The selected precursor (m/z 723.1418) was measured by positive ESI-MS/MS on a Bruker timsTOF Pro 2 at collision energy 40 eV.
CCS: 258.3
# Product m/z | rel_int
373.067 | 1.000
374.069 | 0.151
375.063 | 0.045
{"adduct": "[2M+Na]+", "formula": "C16H18N2O3S2"}
